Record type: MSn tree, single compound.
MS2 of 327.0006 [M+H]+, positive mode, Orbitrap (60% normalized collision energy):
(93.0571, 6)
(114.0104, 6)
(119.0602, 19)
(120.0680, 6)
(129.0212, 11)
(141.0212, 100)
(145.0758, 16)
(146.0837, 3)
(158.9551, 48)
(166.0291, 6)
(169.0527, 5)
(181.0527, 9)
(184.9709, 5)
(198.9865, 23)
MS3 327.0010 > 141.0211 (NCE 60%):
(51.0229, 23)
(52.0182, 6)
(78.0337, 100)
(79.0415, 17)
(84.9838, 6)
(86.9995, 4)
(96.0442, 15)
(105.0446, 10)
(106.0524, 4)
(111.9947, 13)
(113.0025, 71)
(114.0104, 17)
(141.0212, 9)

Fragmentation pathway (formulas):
C12H13BrClN4+ -(C6H7BrN2)-> C6H6ClN2+
1. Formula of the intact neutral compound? C12H12BrClN4
2. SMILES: n1cc(Br)cn1CC1CN(c2ccncc2Cl)C1
